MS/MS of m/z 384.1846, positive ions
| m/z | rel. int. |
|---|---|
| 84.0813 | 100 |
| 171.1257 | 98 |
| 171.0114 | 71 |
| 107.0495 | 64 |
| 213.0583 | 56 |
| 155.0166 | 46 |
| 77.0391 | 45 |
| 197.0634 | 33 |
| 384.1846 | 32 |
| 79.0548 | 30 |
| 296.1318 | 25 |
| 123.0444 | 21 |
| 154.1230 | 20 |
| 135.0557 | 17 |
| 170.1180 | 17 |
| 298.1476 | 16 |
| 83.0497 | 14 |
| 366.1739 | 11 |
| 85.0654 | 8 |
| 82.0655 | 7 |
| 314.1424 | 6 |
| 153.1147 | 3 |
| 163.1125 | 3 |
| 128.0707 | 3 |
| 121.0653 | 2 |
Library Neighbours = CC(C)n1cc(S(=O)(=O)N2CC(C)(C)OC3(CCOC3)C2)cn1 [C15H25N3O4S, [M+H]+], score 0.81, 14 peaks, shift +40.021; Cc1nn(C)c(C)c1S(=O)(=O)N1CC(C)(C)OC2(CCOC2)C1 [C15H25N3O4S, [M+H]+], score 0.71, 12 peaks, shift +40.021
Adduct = [M+H]+
Formula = C19H29NO5S
Rdbe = 6
Smiles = Cc1cc(S(=O)(=O)N2CC(C)(C)OC3(CCOC3)C2)ccc1OC(C)C
Instrument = Bruker timsTOF Pro 2
Collision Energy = 20/40/60 eV combined
Ccs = 191.9
